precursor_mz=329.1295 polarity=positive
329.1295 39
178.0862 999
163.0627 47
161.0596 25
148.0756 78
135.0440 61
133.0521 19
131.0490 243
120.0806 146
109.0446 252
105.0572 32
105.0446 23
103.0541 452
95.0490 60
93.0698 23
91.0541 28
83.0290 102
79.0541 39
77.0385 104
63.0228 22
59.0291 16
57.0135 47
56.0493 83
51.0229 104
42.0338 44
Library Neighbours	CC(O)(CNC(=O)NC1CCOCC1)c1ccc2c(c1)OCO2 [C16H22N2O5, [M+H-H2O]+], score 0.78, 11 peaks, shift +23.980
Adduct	[M+H-H2O]+
Candidate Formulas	C18H19FN2O4 (-0.3 ppm), C9H21F2N6O4P (-0.6 ppm), C15H26ClF3OS (-4.9 ppm); 43 CHNOPSFCl formulas within 5 ppm
Formula	C18H19FN2O4
Fragments	178.0862 C10H12NO2+; 131.0490 C9H7O+; 120.0806 C8H10N+; 109.0446 C7H6F+; 103.0541 C8H7+
Diagnostic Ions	109.0446 = fluorobenzyl; 77.0385 = phenyl
Smiles	CC(O)(CNC(=O)NCc1ccc(F)cc1)c1ccc2c(c1)OCO2
Instrument	Orbitrap ID-X, MSn scans merged into one pseudo-MS2
Collision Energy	stepped or merged NCE 20/30/40/60
